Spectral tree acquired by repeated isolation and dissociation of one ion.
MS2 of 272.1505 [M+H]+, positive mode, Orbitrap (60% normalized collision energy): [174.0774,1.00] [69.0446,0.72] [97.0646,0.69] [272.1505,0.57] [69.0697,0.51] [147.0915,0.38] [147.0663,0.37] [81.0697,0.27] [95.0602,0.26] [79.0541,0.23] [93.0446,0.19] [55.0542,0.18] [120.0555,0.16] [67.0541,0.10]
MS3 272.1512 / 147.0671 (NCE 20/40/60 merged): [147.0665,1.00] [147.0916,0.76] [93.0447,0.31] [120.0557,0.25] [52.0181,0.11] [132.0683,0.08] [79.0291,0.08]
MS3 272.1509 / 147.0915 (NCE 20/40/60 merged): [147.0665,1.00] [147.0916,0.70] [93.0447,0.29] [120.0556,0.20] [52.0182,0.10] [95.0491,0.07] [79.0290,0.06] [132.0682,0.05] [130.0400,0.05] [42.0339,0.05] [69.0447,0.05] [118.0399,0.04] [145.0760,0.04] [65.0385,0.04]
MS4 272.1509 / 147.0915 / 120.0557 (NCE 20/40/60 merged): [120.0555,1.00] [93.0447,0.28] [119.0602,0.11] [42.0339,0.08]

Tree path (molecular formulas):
C14H18N5O+, minus C7H11NO gives C7H7N4+
1. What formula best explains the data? C14H17N5O
2. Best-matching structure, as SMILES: c1cn(-c2cc(N3CCC4(CCOC4)C3)ncn2)cn1
